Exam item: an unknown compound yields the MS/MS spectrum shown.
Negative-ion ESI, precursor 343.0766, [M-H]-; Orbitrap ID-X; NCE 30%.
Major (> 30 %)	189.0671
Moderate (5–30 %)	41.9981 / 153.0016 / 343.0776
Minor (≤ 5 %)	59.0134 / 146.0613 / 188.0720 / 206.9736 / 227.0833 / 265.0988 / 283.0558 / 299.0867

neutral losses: C2H4O2 (acetic acid) to 283.0558
formula: C17H16N2O4S
smiles: c1ccsc1C(CC(=O)O)NC(=O)c1ccc2c(c1)CCC(=O)N2
